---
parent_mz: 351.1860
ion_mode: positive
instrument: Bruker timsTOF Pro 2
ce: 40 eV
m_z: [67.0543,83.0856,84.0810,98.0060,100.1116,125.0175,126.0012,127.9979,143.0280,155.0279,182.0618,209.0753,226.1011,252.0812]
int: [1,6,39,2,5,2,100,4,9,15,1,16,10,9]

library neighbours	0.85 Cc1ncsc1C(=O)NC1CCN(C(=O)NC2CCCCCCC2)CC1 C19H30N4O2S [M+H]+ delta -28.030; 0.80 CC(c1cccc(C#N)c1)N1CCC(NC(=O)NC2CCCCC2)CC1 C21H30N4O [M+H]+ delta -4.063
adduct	[M+H]+
formula	C17H26N4O2S
diagnostic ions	84.0810 = tetrahydropyridinium (piperidine type)
smiles	Cc1nc(C(=O)N2CCC(NC(=O)NC3CCCCC3)CC2)cs1
name	1-cyclohexyl-3-[1-(2-methyl-1,3-thiazole-4-carbonyl)piperidin-4-yl]urea
